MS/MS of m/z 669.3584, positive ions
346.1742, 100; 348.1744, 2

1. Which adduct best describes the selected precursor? [2M+Na]+
2. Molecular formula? C16H25N3O4
3. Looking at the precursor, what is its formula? C32H50N6NaO8+
4. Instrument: Bruker timsTOF Pro 2
5. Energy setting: stepped 20/40/60 eV
6. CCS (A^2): 258.8
